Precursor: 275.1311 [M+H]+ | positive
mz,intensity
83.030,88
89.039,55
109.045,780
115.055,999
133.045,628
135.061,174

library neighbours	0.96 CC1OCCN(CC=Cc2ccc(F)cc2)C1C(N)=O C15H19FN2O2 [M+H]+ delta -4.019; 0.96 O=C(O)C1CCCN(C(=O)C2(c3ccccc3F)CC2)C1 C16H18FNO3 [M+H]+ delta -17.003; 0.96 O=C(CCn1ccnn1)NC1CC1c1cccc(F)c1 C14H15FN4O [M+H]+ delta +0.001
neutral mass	274.1230
candidate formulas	C16H19ClN2 (+0.5 ppm), C14H15FN4O (+3.0 ppm), C10H20F2O6 (+3.8 ppm), C14H18N4S (-5.1 ppm), C9H18N6O2S (+9.6 ppm); 21 CHNOPSFCl formulas within 10 ppm
formula	C14H15FN4O
rdbe	9
smiles	O=C(CCn1ccnn1)NC1CC1c1ccc(F)cc1
name	N-[(1R,2S)-2-(4-fluorophenyl)cyclopropyl]-3-(1H-1,2,3-triazol-1-yl)propanamide
instrument	Bruker timsTOF Pro 2
collision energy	60 eV
ccs	172.3
